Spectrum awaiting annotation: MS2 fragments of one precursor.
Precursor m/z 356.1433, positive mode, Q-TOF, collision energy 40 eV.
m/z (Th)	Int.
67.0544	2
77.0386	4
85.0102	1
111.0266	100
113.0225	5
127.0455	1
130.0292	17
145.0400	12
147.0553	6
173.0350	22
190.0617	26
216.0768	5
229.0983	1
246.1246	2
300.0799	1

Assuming [M+H]+, what neutral mass results? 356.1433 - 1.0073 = 355.1360 Da.
Formula: C19H21N3O2S, +1.6 ppm, RDBE 11 (one of 72 candidates at 10 ppm).
Observed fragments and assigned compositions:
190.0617 C9H8N3O2+, loss of C10H14S
173.0350 C9H5N2O2+, loss of C10H17NS
145.0400 C8H5N2O+, loss of C11H17NOS
130.0292 C8H4NO+, loss of C11H18N2OS
111.0266 C6H7S+, loss of C13H15N3O2
Observed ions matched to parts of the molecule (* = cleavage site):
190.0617 *NC(=O)c1nn(*)c(=O)c2ccccc12
173.0350 *C(=O)c1nn(*)c(=O)c2ccccc12
145.0400 *c1nn(*)c(=O)c2ccccc12
111.0266 *C(C)c1cccs1
Taken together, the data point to CC(C)Cn1nc(C(=O)NC(C)c2cccs2)c2ccccc2c1=O (C19H21N3O2S).
Heads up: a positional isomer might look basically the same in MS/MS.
